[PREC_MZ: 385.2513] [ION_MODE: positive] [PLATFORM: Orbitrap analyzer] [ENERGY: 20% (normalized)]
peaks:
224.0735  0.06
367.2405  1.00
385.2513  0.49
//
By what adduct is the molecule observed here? [M+H]+. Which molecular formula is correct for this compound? C20H36N2O3S. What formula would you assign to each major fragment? 367.2405 C20H35N2O2S+, 224.0735 C11H14NO2S+. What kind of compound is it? Benzenoids > Benzene and substituted derivatives > Phenylbutylamines. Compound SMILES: CCCCCCCN(CC)CCCC(O)c1ccc(NS(C)(=O)=O)cc1. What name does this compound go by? Ibutilide.
